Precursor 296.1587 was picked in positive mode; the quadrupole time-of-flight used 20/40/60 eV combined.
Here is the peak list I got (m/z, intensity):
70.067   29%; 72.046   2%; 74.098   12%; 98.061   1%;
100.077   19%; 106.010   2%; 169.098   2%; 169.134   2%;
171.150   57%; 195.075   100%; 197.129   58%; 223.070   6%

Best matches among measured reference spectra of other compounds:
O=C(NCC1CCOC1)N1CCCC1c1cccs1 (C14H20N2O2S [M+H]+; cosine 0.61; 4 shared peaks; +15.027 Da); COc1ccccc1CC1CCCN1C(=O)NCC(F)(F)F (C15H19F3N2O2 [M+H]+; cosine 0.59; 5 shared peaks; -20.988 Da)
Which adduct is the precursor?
[M+H]+
Neutral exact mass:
295.1508
Candidate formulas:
C12H20F3N3O2 (+2.2 ppm), C9H22ClN7O2 (-3.1 ppm), C12H26ClN3OS (+9.9 ppm); 17 CHNOPSFCl formulas within 10 ppm
MolecularFormula:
C12H20F3N3O2
Fragmentation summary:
197.129 C10H17N2O2+; 195.075 C7H10F3N2O+; 171.150 C9H19N2O+
What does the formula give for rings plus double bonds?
3
Which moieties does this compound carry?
amide, urea, pyrrolidine, trifluoromethyl
Structure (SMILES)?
CCN(CC)C(=O)C1CCCN1C(=O)NCC(F)(F)F
